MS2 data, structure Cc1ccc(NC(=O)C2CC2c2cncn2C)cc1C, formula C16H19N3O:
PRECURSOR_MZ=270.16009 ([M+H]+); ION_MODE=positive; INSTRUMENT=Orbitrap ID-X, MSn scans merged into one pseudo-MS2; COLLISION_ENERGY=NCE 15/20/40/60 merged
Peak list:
(80.04919 : 150) "C5H6N+"
(81.04441 : 72) "C4H5N2+"
(94.06485 : 98) "C6H8N+"
(107.06007 : 194) "C6H7N2+"
(121.07578 : 203) "C7H9N2+"
(122.08354 : 47) "C7H10N2+"
(149.07079 : 72) "C8H9N2O+"
(270.16021 : 999) "C16H20N3O+"
